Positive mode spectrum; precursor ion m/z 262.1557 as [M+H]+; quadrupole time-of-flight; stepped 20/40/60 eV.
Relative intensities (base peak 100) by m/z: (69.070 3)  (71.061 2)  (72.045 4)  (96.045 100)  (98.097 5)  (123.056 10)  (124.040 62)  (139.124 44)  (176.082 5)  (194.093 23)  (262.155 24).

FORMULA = C14H19N3O2
SMILES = Cc1cc(CC(=O)N(CCC#N)CC2CCC2)no1
